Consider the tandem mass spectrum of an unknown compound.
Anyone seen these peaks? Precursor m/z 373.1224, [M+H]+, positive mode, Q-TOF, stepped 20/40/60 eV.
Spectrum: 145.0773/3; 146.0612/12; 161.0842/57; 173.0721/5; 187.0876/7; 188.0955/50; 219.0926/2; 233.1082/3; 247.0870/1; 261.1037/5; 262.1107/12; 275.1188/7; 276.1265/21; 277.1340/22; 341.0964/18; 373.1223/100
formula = C19H20N2O4S
smiles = CCc1cc(=O)c2cc(NS(=O)(=O)c3cccc(COC)c3)ccc2[nH]1
